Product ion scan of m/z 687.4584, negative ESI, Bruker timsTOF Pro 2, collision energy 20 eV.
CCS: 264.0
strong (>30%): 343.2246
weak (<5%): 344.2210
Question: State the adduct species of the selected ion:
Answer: [2M-H]-
Question: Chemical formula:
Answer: C18H28N6O
Question: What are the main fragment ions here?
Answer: 343.2246 C18H27N6O-
